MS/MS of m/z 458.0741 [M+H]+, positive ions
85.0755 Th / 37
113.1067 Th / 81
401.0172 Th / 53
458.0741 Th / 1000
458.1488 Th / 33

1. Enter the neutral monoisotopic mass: 457.0669
2. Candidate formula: C21H21BrClN5
3. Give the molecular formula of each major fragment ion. 401.0172 C18H15BrClN4+; 113.1067 C6H13N2+; 85.0755 C4H9N2+
4. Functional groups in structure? secondary amine, benzene ring, piperazine, aryl chloride, aryl bromide
5. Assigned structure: CC1CN(c2nc(-c3ccc(Cl)cc3)nnc2-c2ccc(Br)cc2)CC(C)N1
6. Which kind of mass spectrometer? Orbitrap ID-X
7. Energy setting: NCE 20
